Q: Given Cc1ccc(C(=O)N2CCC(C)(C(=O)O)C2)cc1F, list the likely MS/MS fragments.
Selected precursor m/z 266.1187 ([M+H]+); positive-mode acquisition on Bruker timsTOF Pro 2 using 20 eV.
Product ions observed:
+ (0-5%)	84.081	109.046	112.076
++ (5-30%)	220.114
+++ (30-100%)	137.040	266.119
